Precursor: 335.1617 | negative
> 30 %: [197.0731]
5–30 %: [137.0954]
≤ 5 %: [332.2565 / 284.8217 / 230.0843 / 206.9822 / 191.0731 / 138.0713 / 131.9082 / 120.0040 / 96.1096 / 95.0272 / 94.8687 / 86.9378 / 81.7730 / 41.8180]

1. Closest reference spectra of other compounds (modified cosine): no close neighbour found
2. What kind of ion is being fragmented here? [M-H]-
3. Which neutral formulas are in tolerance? C17H30ClFOS (0.0 ppm), C10H24N8O3S (-0.7 ppm), C18H20N6O (-2.6 ppm), C17H25ClN4O (-8.1 ppm), C13H25F5N2S (+9.3 ppm); 41 CHNOPSFCl formulas within 10 ppm
4. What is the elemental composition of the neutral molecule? C18H20N6O
5. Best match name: 5-(cyanomethyl)-N-[2-(dimethylamino)pyrimidin-5-yl]-1,2,3,4-tetrahydroisoquinoline-2-carboxamide
6. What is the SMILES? CN(C)c1ncc(NC(=O)N2CCc3c(CC#N)cccc3C2)cn1
7. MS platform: Bruker timsTOF Pro 2
8. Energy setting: 40 eV
9. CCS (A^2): 199.8
